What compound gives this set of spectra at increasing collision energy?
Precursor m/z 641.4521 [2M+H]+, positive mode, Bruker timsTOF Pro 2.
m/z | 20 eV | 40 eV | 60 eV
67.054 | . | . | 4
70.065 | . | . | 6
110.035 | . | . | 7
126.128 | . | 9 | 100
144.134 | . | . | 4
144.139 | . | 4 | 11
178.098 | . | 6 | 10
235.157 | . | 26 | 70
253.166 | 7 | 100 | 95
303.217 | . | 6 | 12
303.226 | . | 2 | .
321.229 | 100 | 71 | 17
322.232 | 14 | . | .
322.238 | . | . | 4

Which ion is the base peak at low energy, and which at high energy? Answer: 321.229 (C17H29N4O2+) and 126.128 (C8H16N+), respectively.
Peak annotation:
321.229 C17H29N4O2+; 303.217 C17H27N4O+; 253.166 C12H21N4O2+; 235.157 C12H19N4O+; 144.139 C8H18NO+; 126.128 C8H16N+
Neutral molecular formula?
C17H28N4O2
Translate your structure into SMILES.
CC(C1CC1)n1cc(NC(=O)N2CC(C)(C)OC(C)(C)C2)cn1
